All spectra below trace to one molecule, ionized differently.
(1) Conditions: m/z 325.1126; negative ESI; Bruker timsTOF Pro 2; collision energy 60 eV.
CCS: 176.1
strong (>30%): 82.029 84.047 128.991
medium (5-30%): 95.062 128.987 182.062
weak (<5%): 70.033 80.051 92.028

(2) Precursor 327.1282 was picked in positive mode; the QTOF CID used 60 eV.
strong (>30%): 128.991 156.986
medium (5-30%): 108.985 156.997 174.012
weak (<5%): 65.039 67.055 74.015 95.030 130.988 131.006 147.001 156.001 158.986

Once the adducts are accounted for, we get 326.1199 from 325.1126 as [M-H]-; 326.1209 from 327.1282 as [M+H]+.
formula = C16H20ClFN2O2
fragments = from the [M-H]- precursor, 182.062 C12H8NO-; 128.991 C6H3ClF-; 95.062 C5H7N2-; 84.047 C4H6NO-; 82.029 C4H4NO-
smiles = O=C(NC1CCCC1N1CCC(O)C1)c1ccc(F)c(Cl)c1
